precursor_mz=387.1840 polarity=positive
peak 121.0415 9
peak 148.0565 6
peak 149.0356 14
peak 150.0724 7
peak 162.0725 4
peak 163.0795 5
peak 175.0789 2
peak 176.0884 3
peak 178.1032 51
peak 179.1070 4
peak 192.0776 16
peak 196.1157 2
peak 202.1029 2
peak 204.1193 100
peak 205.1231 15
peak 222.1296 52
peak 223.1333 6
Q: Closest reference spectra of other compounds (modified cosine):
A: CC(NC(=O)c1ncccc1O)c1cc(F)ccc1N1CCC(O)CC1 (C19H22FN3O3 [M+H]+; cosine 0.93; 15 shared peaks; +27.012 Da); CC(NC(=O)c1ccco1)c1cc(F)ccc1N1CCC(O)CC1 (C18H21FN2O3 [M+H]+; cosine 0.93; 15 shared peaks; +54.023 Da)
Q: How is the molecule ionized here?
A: [M+H]+
Q: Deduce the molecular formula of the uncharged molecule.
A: C20H23FN4O3
Q: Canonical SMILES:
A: CC(NC(=O)c1ccc(C(N)=O)cn1)c1cc(F)ccc1N1CCC(O)CC1
Q: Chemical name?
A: N2-{1-[5-fluoro-2-(4-hydroxypiperidin-1-yl)phenyl]ethyl}pyridine-2,5-dicarboxamide
Q: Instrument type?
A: Bruker timsTOF Pro 2
Q: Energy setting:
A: 40 eV
Q: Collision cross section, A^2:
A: 197.1
